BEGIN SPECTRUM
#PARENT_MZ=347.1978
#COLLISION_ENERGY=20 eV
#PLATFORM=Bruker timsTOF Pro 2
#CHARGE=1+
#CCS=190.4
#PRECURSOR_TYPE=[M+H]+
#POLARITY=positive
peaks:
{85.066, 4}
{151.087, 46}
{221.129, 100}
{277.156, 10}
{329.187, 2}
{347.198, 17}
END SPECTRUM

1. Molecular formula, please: C19H26N2O4
2. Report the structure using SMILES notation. O=C(CC1CCCCO1)Nc1ccc2c(c1)N(C)C(=O)C(C)(C)CO2
3. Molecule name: 2-(oxan-2-yl)-N-(3,3,5-trimethyl-4-oxo-2,3,4,5-tetrahydro-1,5-benzoxazepin-7-yl)acetamide
